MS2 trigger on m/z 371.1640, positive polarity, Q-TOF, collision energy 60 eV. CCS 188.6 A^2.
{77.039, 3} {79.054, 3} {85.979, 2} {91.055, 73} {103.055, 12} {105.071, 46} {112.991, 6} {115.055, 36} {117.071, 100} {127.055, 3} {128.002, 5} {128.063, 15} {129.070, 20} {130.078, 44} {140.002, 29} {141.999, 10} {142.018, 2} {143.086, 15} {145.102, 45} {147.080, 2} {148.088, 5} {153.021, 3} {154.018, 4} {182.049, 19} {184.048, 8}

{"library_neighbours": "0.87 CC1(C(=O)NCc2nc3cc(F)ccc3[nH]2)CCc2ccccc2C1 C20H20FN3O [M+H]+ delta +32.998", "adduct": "[M+H]+", "neutral_mass": "370.1560", "formula": "C20H23ClN4O", "fragments": "145.102 C11H13+, 140.002 C5H3ClN3+, 130.078 C10H10+, 129.070 C10H9+, 117.071 C9H9+, 115.055 C9H7+, 105.071 C8H9+, 91.055 C7H7+", "smiles": "O=C(NCC1CCCc2ccccc21)c1nc(N2CCCC2)ncc1Cl"}
